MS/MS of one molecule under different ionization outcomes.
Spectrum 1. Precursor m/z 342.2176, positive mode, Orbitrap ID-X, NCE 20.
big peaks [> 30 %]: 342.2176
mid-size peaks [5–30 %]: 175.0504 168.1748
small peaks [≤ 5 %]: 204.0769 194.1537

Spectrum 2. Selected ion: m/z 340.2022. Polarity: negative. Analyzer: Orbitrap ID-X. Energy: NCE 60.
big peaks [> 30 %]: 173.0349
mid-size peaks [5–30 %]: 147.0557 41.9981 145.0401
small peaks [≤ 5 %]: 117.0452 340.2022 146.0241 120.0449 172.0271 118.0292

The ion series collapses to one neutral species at 341.2103 from 342.2176 as [M+H]+; 341.2095 from 340.2022 as [M-H]-.
formula	C20H27N3O2
fragments	from the [M-H]- precursor, 173.0349 C9H5N2O2-; 147.0557 C8H7N2O-; 145.0401 C8H5N2O-; 41.9981 CNO-
smiles	O=C1NCc2c(NC(=O)N3CCCC4(CCCCC4)CC3)cccc21
